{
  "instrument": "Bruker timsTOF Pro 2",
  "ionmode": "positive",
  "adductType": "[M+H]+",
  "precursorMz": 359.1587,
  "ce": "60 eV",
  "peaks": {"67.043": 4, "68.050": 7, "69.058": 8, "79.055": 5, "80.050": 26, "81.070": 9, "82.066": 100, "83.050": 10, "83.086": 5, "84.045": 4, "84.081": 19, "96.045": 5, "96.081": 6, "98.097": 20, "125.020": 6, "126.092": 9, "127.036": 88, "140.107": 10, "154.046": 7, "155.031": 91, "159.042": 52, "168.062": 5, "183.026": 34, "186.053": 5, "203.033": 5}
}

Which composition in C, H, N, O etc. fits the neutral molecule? C17H21F3N2O3
Proposed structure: O=C(O)C(c1ccccc1C(F)(F)F)N1CCC(CC(=O)NC)CC1
Which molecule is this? 2-{4-[(methylcarbamoyl)methyl]piperidin-1-yl}-2-[2-(trifluoromethyl)phenyl]acetic acid
